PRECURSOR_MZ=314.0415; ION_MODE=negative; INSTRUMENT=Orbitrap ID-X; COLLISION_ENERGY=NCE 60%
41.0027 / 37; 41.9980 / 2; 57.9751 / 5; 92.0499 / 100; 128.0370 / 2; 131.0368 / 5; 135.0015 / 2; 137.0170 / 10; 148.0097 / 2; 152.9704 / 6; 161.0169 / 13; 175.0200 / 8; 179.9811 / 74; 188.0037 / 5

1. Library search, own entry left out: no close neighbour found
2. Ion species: [M-H]-
3. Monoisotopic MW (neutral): 315.0500
4. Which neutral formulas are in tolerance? C14H9N3O6 (-1.1 ppm), C10H13F3NO5P (+1.4 ppm), C14H15ClFNO2S (-2.6 ppm), C15H13N3OS2 (-3.9 ppm); 35 CHNOPSFCl formulas within 5 ppm
5. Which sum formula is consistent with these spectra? C15H13N3OS2
6. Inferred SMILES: C(SCc1ccc2nsnc2c1)C(=O)Nc1ccccc1
